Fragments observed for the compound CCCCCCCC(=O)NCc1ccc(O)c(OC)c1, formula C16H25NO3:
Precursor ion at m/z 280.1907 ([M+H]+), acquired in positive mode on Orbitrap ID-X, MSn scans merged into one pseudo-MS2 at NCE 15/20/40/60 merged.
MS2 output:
-----
m/z: 137.0595; int: 1.00; id: C8H9O2+
m/z: 94.0412; int: 0.55; id: C6H6O+
m/z: 66.0463; int: 0.41; id: C5H6+
m/z: 122.0361; int: 0.32; id: C7H6O2+
m/z: 65.0385; int: 0.12; id: C5H5+
m/z: 51.0229; int: 0.09; id: C4H3+
m/z: 77.0385; int: 0.03; id: C6H5+
m/z: 127.1113; int: 0.03; id: C8H15O+
-----
